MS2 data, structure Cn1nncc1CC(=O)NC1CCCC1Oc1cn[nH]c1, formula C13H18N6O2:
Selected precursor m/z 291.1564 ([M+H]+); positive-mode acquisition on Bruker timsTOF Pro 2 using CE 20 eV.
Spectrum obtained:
high, >30%: 179.1187,263.1513,291.1574 [C13H19N6O2+]
mid, 5-30%: 84.0819 [C5H10N+],96.0815 [C6H10N+],112.0639,113.0716 [C5H9N2O+],151.0875 [C8H11N2O+]
